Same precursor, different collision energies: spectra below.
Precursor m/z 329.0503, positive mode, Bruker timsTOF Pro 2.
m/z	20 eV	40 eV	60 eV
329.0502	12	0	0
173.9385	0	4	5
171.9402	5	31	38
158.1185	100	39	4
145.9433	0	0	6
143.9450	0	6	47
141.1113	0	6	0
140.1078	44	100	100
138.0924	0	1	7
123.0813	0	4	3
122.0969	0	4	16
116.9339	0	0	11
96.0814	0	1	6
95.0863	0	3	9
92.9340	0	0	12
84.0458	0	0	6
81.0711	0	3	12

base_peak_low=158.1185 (C8H16NO2+); base_peak_high=140.1078 (C8H14NO+)
1. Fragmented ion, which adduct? [M+H]+
2. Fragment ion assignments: 171.9402 C5H3BrNO+, 158.1185 C8H16NO2+, 143.9450 C4H3BrN+, 140.1078 C8H14NO+, 122.0969 C8H12N+, 81.0711 C6H9+
3. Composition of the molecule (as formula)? C13H17BrN2O3
4. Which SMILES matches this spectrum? O=C(O)CCC1CCCCN1C(=O)c1cc(Br)c[nH]1
5. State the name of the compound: 3-[1-(4-bromo-1H-pyrrole-2-carbonyl)piperidin-2-yl]propanoic acid
